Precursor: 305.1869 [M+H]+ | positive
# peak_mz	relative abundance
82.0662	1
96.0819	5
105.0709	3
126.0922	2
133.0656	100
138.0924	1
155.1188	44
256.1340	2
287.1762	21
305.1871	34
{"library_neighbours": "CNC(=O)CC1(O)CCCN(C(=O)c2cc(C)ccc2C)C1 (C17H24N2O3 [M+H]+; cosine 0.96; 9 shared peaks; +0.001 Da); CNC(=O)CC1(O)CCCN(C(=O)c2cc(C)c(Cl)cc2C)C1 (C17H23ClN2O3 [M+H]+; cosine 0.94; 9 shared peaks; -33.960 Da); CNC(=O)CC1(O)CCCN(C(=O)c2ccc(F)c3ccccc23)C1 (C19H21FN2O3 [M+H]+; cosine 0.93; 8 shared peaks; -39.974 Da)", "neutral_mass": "304.1787", "candidate_formulas": "C10H24N8OS (+0.8 ppm), C15H29O4P (-2.4 ppm), C17H24N2O3 (+3.1 ppm), C12H25ClN6O (+5.9 ppm), C17H24F4 (-5.9 ppm); 16 CHNOPSFCl formulas within 10 ppm", "formula": "C17H24N2O3", "smiles": "C1CN(C(=O)c2cccc(C)c2C)CC(O)(CC(=O)NC)C1", "instrument": "Bruker timsTOF Pro 2", "collision_energy": "20 eV", "ccs": "170.7"}
